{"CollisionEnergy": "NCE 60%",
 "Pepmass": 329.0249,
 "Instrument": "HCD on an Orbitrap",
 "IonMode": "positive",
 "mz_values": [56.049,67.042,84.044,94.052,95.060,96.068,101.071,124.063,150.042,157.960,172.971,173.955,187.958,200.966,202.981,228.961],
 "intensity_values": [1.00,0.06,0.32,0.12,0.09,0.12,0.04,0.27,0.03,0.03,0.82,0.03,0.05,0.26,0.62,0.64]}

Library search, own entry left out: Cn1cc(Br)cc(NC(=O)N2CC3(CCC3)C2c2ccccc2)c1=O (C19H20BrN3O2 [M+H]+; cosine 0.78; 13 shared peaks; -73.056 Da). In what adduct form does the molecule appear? [M+H]+. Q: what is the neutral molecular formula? C11H13BrN4O3. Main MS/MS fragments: 228.961 C7H6BrN2O2+, 172.971 C5H6BrN2+, 56.049 C3H6N+. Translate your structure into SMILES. Cn1cc(Br)cc(NC(=O)NC2(C(N)=O)CC2)c1=O.
